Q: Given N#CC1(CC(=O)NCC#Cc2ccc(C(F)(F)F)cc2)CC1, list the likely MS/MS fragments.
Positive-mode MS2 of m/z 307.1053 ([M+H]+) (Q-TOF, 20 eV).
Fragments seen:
107.0611 9
137.0718 13 C7H9N2O+
181.0465 2
183.0425 9 C10H6F3+
200.0689 8 C10H9F3N+
201.0534 88
307.1063 100 C16H14F3N2O+
